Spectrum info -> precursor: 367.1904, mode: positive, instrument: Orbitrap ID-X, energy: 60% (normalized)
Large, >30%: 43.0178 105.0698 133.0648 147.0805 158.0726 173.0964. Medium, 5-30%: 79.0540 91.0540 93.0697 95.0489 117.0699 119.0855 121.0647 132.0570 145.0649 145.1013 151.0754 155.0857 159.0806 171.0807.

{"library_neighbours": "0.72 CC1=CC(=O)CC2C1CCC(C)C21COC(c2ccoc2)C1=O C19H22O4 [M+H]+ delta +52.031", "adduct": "[M+H]+", "candidate_formulas": "C23H26O4 (0.0 ppm), C15H28ClFN4O3 (-0.7 ppm), C10H25F3N6O5 (-2.0 ppm), C16H32ClN2O3P (-2.1 ppm), C16H28F6S (+4.2 ppm); 29 CHNOPSFCl formulas within 5 ppm", "formula": "C23H26O4", "class": "Lipids and lipid-like molecules > Steroids and steroid derivatives > Pregnane steroids", "groups": "ester; ketone; steroid-type tetracycle", "smiles": "C1CC2C(=CCC3(C)C(C(=O)COC(C)=O)=CCC23)C2(C)C=CC(=O)C=C12"}
